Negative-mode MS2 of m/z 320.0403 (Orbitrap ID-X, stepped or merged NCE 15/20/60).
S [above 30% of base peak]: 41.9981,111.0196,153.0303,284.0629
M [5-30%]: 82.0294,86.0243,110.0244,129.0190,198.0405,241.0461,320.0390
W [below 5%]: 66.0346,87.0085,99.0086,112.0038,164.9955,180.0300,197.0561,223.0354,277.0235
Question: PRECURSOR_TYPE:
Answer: [M+Cl]-
Question: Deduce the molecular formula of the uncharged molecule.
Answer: C9H11N5O6
Question: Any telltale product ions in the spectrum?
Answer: 41.9981 = cyanate
Question: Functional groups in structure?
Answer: alcohol; pyrimidine
Question: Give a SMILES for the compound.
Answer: [N-]=[N+]=NC1(CO)OC(n2ccc(=O)[nH]c2=O)C(O)C1O
